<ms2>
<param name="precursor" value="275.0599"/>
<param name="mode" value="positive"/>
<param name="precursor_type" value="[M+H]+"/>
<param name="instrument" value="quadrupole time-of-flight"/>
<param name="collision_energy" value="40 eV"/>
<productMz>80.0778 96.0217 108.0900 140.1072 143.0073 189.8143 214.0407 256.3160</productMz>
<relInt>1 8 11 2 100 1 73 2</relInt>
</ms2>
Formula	C11H12ClFN2O3
Fragments	143.0073 C7H5ClF+
Smiles	NC(=O)OCCNC(=O)Cc1ccc(F)cc1Cl
